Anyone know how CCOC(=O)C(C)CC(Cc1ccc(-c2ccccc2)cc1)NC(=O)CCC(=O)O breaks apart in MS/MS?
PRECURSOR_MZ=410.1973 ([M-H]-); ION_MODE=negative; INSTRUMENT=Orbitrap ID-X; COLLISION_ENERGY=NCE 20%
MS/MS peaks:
m/z 98.024: 15 C4H4NO2-, 99.008: 100 C4H3O3-, 167.086: 12 C13H11-, 264.138: 9 C18H18NO-, 392.186: 8 C24H26NO4-, 410.196: 17 C24H28NO5-
